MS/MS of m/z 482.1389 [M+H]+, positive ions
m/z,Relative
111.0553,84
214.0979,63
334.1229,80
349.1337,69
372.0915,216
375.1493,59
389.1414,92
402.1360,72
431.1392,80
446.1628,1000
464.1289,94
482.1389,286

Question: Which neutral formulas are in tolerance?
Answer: C24H21ClFN5O3 (-0.1 ppm), C15H22F6N5O4P (+0.5 ppm), C27H19F4NO3 (+3.2 ppm); 167 CHNOPSFCl formulas within 5 ppm
Question: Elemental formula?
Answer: C24H21ClFN5O3
Question: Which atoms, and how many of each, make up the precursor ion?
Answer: C24H22ClFN5O3+
Question: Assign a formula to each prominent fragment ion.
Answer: 464.1289 C24H20ClFN5O2+, 446.1628 C24H21FN5O3+, 372.0915 C19H16ClFN3O2+
Question: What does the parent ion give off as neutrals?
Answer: H2O (water) to 464.1289; ClH (hydrogen chloride) to 446.1628
Question: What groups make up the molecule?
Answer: alcohol; methoxy; aniline nitrogen; benzene ring; morpholine; pyrimidine; aryl fluoride
Question: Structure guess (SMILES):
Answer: COc1ccc(C(O)c2cc(-c3ncnc4cc(N5CCOCC5)ccc34)c(F)cc2Cl)nn1
Question: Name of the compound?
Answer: nedisertib
Question: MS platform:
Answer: Orbitrap ID-X
Question: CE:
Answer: stepped or merged NCE 20/30/60
